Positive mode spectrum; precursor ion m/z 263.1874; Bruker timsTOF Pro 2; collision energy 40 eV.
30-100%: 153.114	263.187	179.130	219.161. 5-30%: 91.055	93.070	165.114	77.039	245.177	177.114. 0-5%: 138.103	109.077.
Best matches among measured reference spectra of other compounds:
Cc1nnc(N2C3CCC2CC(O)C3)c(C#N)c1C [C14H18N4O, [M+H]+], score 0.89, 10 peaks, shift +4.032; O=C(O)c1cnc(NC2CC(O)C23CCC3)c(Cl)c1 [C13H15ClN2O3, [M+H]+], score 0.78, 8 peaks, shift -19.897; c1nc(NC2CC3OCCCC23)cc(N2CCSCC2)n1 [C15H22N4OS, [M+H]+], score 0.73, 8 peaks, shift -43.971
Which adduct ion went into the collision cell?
[M+H]+
Which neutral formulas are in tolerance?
C14H22N4O (+2.9 ppm), C13H26O5 (+8.0 ppm), C11H26N4OS (-10.0 ppm); 8 CHNOPSFCl formulas within 10 ppm
What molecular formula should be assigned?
C14H22N4O
Identify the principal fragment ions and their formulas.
219.161 C12H19N4+; 179.130 C9H15N4+; 153.114 C7H13N4+
functional_groups:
alcohol, piperidine, pyrrolidine
Connectivity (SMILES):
c1(CC)nnc(N2C3CCC2CC(O)C3)nc1CC
